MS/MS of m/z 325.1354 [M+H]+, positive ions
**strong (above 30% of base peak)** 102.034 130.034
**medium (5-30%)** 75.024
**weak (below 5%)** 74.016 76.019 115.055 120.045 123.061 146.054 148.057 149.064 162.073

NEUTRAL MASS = 324.1274
CANDIDATE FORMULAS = C10H20N4O8 (0.0 ppm), C7H20F3N6O3P (-1.7 ppm), C19H17FN2O2 (+2.2 ppm), C15H26Cl2O3 (+6.9 ppm), C10H21ClN6O4 (-9.7 ppm); 50 CHNOPSFCl formulas within 10 ppm
FORMULA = C19H17FN2O2
FRAGMENTS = 148.057 C9H7FN+, 120.045 C7H6NO+
SMILES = Cc1cc(C2CN(C(=O)c3cccc(C#N)c3)CCO2)ccc1F
INSTRUMENT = Bruker timsTOF Pro 2
COLLISION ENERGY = 60 eV
CCS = 183.1
